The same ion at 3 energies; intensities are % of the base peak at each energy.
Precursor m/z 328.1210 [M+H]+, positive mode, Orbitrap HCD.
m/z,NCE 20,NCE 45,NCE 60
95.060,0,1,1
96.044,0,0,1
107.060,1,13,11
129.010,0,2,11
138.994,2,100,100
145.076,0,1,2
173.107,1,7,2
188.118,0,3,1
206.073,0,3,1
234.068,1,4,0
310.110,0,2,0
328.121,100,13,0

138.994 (C7H4ClO+) becomes the base peak at high energy, while 328.121 (C18H19ClN3O+) holds that role at low energy.
1. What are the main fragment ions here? 138.994 C7H4ClO+, 107.060 C6H7N2+
2. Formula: C18H18ClN3O
3. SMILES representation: O=C(c1cccc(Cl)c1)N1CCC2CN(c3ccccn3)CC21
